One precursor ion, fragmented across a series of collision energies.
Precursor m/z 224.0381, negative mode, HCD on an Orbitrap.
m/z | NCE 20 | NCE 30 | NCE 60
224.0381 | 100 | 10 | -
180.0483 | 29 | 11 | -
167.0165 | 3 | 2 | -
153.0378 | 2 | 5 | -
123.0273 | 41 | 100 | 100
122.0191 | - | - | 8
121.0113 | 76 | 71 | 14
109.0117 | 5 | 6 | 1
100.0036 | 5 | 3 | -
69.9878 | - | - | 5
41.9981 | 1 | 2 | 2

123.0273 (C7H7S-) becomes the base peak at high energy, while 224.0381 (C10H10NO3S-) holds that role at low energy.
{"adduct": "[M-H]-", "fragments": "180.0483 C9H10NOS-, 123.0273 C7H7S-, 121.0113 C7H5S-", "formula": "C10H11NO3S", "smiles": "O=C(O)CNC(=O)c1cc2c(s1)CCC2"}
